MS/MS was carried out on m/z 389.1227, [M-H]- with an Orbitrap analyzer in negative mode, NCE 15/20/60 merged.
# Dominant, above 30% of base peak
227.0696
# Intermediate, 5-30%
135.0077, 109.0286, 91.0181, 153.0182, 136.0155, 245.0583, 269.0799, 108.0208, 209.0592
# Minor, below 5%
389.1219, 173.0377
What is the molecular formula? C20H22O8. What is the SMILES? O=C(Cc1ccccc1)c1ccc(OC2OC(CO)C(O)C(O)C2O)cc1O.
